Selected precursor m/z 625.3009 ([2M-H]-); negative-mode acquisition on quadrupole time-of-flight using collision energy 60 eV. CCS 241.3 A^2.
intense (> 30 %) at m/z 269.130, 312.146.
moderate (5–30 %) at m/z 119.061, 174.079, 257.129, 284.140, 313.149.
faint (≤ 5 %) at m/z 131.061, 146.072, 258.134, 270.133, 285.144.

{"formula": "C16H19N5O2", "smiles": "O=C(Nc1ccc(Cc2nnn[nH]2)cc1)C1CC12CCOCC2"}
